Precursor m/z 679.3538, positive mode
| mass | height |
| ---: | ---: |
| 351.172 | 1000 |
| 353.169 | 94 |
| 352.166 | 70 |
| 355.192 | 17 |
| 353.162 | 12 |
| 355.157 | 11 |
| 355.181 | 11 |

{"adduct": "[2M+Na]+", "formula": "C16H28N2O3S", "instrument": "Bruker timsTOF Pro 2", "collision_energy": "20 eV", "ccs": "269.5"}
